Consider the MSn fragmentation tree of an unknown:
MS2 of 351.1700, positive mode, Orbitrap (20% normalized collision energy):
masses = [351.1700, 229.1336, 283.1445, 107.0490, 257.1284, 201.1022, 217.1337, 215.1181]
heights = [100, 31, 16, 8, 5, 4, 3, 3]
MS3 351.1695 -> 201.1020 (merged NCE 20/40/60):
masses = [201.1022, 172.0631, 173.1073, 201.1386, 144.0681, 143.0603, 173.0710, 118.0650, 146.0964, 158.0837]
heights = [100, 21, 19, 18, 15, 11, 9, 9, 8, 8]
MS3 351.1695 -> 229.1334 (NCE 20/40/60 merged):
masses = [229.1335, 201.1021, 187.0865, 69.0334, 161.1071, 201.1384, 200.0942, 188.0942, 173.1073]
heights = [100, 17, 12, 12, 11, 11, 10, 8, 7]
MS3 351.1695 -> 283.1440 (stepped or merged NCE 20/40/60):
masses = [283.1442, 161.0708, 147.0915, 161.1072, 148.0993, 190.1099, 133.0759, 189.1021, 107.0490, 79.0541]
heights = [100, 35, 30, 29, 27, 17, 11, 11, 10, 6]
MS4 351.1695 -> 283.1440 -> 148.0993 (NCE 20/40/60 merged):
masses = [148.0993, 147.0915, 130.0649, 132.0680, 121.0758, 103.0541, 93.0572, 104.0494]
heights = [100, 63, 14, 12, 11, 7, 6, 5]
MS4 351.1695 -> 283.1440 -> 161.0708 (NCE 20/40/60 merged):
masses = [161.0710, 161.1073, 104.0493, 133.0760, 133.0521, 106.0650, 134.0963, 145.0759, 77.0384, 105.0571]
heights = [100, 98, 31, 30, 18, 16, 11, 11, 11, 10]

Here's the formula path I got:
C21H23N2O3+ -(C9H10O2)-> C12H13N2O+
C21H23N2O3+ -(C7H6O2)-> C14H17N2O+
C21H23N2O3+ -(C4H4O)-> C17H19N2O2+ -(C8H7O2)-> C9H12N2+
{"adduct": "[M+H]+", "formula": "C21H22N2O3", "smiles": "O=C(COc1ccccc1)Nc1ccc2c(c1)N(C(=O)C1CC1)CCC2"}
